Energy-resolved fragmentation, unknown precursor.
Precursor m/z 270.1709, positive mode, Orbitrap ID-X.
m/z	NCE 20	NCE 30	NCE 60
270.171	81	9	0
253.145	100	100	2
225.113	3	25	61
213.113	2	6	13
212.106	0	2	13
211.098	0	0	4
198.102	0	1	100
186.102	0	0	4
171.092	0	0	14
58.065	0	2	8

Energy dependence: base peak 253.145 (C15H17N4+) at low CE -> 198.102 (C12H12N3+) at high CE.
PRECURSOR_TYPE: [M+H]+
Assign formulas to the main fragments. 253.145 C15H17N4+; 225.113 C13H13N4+; 213.113 C12H13N4+; 212.106 C12H12N4+; 198.102 C12H12N3+
Molecular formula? C15H19N5
Elucidated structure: c1cc2nc(NCCCN)c3ncc(C)n3c2cc1C
